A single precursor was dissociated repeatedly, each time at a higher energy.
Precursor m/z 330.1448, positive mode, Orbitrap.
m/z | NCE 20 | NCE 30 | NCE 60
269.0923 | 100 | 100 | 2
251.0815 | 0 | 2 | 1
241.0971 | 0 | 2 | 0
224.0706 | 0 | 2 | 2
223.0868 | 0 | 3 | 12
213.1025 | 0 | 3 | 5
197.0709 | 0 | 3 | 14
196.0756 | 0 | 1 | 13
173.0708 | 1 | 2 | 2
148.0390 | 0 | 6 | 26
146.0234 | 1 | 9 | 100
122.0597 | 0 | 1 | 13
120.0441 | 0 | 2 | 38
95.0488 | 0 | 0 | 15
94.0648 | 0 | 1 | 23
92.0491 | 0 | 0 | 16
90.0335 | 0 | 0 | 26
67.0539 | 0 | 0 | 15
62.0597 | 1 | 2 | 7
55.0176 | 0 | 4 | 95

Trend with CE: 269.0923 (C15H13N2O3+) dominant early, 146.0234 (C8H4NO2+) dominant late.
adduct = [M+H]+
fragments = 269.0923 C15H13N2O3+, 223.0868 C14H11N2O+, 197.0709 C12H9N2O+, 148.0390 C8H6NO2+, 146.0234 C8H4NO2+, 122.0597 C7H8NO+, 120.0441 C7H6NO+, 94.0648 C6H8N+
formula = C17H19N3O4
smiles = CON(C)C(=O)c1ccccc1NC(=O)c1noc2c1CCCC2
